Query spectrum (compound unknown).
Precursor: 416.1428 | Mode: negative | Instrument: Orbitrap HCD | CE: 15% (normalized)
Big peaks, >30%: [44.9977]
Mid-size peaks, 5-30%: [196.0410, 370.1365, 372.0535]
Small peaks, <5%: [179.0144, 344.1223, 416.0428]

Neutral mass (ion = [M+HCOO]-): 416.1428 - 44.9982 = 371.1446 Da.
Of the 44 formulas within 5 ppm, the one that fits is C20H19F2N3O2 (+0.2 ppm, RDBE 12).
Product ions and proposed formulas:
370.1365 C20H18F2N3O2-, loss of formic acid from the adduct (CH2O2)
344.1223 C18H16F2N3O2-, loss of C3H4O2
Formula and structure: C20H19F2N3O2; O=C(NC1CCN(c2ccccc2F)C1=O)N1CCc2cc(F)ccc2C1
